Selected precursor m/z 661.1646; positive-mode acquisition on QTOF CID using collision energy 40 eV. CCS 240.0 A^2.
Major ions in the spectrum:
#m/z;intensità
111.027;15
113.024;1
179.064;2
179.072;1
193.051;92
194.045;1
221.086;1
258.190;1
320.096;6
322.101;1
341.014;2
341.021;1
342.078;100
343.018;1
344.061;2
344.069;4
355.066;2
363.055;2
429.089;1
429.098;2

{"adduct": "[2M+Na]+", "formula": "C16H17NO4S", "precursor_ion": "C32H34N2NaO8S2+", "rdbe": "9", "smiles": "COc1cc(C(=O)NCc2sccc2C)cc2c1OCCO2"}
